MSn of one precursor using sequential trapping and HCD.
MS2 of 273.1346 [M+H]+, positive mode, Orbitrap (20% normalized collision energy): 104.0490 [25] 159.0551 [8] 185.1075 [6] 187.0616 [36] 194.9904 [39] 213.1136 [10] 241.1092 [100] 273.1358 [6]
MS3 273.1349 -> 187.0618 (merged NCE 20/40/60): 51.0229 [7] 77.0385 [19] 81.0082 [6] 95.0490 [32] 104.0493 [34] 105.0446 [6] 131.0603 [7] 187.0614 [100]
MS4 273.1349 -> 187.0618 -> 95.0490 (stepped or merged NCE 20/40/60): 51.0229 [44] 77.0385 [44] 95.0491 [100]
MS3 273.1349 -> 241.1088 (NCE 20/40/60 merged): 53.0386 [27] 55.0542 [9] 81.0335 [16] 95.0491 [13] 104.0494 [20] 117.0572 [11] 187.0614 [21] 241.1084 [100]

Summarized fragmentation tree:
C14H17N4O2+ -(C5H10O)-> C9H7N4O+ -(C3N4)-> C6H7O+
C14H17N4O2+ -(CH4O)-> C13H13N4O+
1. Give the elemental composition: C14H16N4O2
2. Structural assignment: COC(C(=O)Nc1cn(-c2ccccc2)nn1)C1CC1
